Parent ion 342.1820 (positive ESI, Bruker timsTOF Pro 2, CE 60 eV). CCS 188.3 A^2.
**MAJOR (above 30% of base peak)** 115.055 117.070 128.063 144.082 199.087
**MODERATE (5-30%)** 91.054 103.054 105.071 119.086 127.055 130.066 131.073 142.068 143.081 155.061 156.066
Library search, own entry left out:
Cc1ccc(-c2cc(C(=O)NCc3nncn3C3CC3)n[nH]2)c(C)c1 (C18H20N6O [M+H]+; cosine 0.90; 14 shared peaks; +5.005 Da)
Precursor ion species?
[M+H]+
Formula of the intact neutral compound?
C19H23N3O3
Major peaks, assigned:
199.087 C12H11N2O+, 155.061 C10H7N2+, 142.068 C10H8N+
What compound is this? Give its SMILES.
Cc1ccc(-c2cc(C(=O)N3CCC(C)(C(=O)O)CC3)n[nH]2)c(C)c1
